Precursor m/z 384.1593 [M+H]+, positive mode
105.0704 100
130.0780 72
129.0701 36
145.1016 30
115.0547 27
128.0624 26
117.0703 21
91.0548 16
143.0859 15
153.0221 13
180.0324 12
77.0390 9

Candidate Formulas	C20H22ClN5O (+1.9 ppm), C18H26NO6P (+5.9 ppm), C13H18F5N7O (+7.1 ppm); 95 CHNOPSFCl formulas within 10 ppm
Formula	C20H22ClN5O
Smiles	Cc1ccc(CC2CN(C(=O)NCCc3cnc4c(Cl)cnn4c3)C2)cc1
Instrument	Bruker timsTOF Pro 2
Collision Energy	60 eV
Ccs	180.9
